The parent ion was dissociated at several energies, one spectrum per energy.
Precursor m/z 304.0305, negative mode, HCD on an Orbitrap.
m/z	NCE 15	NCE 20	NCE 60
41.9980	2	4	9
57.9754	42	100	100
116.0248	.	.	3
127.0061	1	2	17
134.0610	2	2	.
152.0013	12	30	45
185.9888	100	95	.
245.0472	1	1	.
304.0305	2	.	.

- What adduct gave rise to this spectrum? [M-H]-
- Which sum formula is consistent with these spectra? C14H12ClN3OS
- Can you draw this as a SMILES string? O=C(Cc1ccccc1)NC(=S)Nc1ccc(Cl)cn1
